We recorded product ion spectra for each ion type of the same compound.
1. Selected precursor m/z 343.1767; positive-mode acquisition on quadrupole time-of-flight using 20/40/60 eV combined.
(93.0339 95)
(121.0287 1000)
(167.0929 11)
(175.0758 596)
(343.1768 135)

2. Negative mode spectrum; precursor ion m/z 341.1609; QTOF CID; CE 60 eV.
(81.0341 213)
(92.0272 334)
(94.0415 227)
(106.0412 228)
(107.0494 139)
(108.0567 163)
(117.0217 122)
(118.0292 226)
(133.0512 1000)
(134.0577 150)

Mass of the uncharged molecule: 342.1694 from 343.1767 as [M+H]+; 342.1682 from 341.1609 as [M-H]-.
Formula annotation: C18H22N4O3. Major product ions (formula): from the [M-H]- precursor, 133.0512 C6H5N4-; 118.0292 C7H4NO-; 106.0412 C5H4N3-; 94.0415 C4H4N3-; 92.0272 C4H2N3-. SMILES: COC1CC(c2ncn[nH]2)N(C(=O)c2ccc(OCC3CC3)cc2)C1.
